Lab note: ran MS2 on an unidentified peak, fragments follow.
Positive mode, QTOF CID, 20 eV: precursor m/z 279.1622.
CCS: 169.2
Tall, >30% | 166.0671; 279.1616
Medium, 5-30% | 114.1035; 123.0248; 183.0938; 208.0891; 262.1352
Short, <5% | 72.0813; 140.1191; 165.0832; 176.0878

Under [M+H]+, neutral M equals 279.1622 - 1.0073 = 278.1549 Da.
Taking C14H19FN4O from the 15 candidates at 10 ppm (+2.3 ppm error, RDBE 7).
Major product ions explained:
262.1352 C14H17FN3O+, loss of ammonia (H3N)
208.0891 C10H11FN3O+, loss of C4H9N
166.0671 C9H9FNO+, loss of C5H11N3
123.0248 C7H4FO+, loss of C7H16N4
114.1035 C5H12N3+, loss of C9H8FNO
What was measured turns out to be C=C(C)CNC(N)=NCCNC(=O)c1ccc(F)cc1, i.e. C14H19FN4O.
